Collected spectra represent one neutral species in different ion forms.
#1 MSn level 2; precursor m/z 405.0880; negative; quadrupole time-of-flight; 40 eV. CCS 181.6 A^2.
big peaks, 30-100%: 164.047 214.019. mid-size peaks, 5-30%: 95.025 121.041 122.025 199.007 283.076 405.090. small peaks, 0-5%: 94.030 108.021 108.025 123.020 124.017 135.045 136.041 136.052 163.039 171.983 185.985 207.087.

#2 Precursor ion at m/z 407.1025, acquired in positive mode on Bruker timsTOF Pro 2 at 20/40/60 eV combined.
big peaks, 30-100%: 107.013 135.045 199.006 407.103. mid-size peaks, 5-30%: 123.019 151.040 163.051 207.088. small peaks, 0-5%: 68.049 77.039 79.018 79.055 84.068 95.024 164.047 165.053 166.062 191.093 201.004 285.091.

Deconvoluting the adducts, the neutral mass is 406.0953 from 405.0880 as [M-H]-, 406.0952 from 407.1025 as [M+H]+.
Formula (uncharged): C17H18N4O6S. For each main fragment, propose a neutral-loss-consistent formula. from the [M+H]+ precursor, 207.088 C9H11N4O2+; 199.006 C8H7O4S+; 135.045 C8H7O2+; 123.019 C5H3N2O2+; 107.013 C6H3O2+. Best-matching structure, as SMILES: O=C(c1ccc(=O)[nH]n1)N1CCN(S(=O)(=O)c2ccc3c(c2)OCCO3)CC1.
